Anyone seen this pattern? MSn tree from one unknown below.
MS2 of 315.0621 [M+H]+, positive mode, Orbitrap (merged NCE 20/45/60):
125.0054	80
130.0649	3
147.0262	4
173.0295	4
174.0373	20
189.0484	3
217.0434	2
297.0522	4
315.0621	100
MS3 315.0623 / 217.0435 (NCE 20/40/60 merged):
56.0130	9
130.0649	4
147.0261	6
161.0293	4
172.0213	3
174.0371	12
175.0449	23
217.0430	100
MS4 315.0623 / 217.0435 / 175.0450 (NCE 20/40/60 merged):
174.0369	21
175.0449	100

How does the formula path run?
C16H15N2OS2+, minus C5H6S gives C11H9N2OS+, minus CNO gives C10H9NS+
1. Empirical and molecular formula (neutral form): C16H14N2OS2
2. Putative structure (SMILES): Cc1ccc(C(=O)NCc2cncc(-c3cccs3)c2)s1
